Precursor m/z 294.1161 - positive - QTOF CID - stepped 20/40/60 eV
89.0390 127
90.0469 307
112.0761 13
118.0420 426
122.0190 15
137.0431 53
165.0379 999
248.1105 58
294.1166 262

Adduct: [M+H]+
Formula: C15H19NO3S
Smiles: CSCc1ccc(C(=O)N2CCC(C)(C(=O)O)C2)cc1
